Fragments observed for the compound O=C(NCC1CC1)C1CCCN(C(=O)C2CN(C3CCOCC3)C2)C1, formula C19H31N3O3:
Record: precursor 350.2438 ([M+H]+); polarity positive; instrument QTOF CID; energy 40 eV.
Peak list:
m/z,Intensität
70.066,17
84.081,32
112.076,70
114.092,22
124.076,23
138.092,32
155.082,7
165.103,10
166.087,48
183.150,9
195.150,14
237.160,100
Ion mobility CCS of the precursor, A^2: 191.3
